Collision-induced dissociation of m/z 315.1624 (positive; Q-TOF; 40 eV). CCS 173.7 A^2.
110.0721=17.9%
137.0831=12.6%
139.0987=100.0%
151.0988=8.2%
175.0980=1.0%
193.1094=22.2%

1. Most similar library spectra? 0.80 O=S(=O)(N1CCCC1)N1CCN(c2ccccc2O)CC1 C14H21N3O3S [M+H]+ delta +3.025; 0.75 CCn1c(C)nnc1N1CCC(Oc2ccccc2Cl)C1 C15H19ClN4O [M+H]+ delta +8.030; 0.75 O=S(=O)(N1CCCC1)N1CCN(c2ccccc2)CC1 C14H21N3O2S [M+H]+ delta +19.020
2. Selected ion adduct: [M+H]+
3. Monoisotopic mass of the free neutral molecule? 314.1543
4. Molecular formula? C17H19FN4O
5. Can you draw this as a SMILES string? O=C(C1CCC1c1ccc(F)cc1)N1CCC(c2nnc[nH]2)C1
6. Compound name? 3-{1-[2-(4-fluorophenyl)cyclobutanecarbonyl]pyrrolidin-3-yl}-4H-1,2,4-triazole
